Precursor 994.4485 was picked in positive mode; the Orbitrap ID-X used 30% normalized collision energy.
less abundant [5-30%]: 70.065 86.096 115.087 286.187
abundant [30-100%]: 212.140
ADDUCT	[M+H]+
FORMULA	C43H67N11O12S2
CLASS	Carboxylic acids and derivatives / Amino acids, peptides, and analogues
NP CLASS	Amino acids and Peptides / Oligopeptides
SMILES	CCOc1ccc(CC2NC(=O)CCSSCC(C(=O)N3CCCC3C(=O)NC(CCCN)C(=O)NCC(N)=O)NC(=O)C(CC(N)=O)NC(=O)C(C(C)O)NC(=O)C(C(C)CC)NC2=O)cc1
NAME	Atosiban
REPORTED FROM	Taiwanofungus camphoratus
